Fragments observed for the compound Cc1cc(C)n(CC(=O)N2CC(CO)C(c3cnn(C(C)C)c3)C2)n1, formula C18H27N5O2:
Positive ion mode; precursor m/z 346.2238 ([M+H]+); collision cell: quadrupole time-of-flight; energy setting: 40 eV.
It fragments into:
107.0609; 58 [C6H7N2+] / 109.0768; 999 [C6H9N2+] / 121.0766; 83 [C7H9N2+] / 123.0923; 67 [C7H11N2+] / 133.0768; 151 [C8H9N2+] / 166.0987; 59 [C8H12N3O+] / 304.1773; 92 [C15H22N5O2+] / 346.2255; 90 [C18H28N5O2+]
